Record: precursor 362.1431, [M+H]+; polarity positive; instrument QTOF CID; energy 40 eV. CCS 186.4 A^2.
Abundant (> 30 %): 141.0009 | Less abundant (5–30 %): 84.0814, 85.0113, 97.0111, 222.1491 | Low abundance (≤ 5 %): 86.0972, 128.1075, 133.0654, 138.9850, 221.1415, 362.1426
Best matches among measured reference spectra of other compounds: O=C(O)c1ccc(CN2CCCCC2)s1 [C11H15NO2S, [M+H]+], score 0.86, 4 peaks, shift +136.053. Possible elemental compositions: C19H23NO4S (+2.9 ppm), C11H27N3O6S2 (+4.7 ppm), C12H23F3N3O4P (-5.5 ppm), C19H24ClN3S (-5.9 ppm), C10H23N3O11 (+7.1 ppm); 78 CHNOPSFCl formulas within 10 ppm. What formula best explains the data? C19H23NO4S. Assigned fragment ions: 222.1491 C13H20NO2+, 141.0009 C6H5O2S+, 97.0111 C5H5S+, 85.0113 C4H5S+, 84.0814 C5H10N+. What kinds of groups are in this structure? carboxylic acid, tertiary amine, benzene ring, morpholine, thiophene. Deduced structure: CC1(C)CN(Cc2ccsc2C(=O)O)CC(COc2ccccc2)O1.
